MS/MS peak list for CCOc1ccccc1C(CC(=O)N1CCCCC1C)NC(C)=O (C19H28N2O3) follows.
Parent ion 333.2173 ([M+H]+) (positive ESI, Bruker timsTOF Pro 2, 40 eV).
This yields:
83.0861; 12% <C6H11+>
98.0970; 34% <C6H12N+>
100.1125; 9% <C6H14N+>
103.0548; 3% <C8H7+>
107.0495; 2% <C7H7O+>
122.0605; 5% <C7H8NO+>
126.0918; 69% <C7H12NO+>
133.0653; 4% <C9H9O+>
147.0448; 34% <C9H7O2+>
149.0603; 2% <C9H9O2+>
150.0921; 100% <C9H12NO+>
192.1026; 19% <C11H14NO2+>
CCS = 180.9
